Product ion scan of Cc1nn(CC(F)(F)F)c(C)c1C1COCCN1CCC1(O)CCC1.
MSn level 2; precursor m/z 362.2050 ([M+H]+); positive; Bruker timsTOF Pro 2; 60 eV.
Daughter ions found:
82.065: 3 [C5H8N+]; 122.084: 5 [C7H10N2+]; 124.037: 42; 135.092: 2 [C8H11N2+]; 150.054: 3; 191.080: 100 [C8H10F3N2+]; 205.095: 6 [C9H12F3N2+]; 221.089: 4
Ion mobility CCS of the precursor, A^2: 176.0
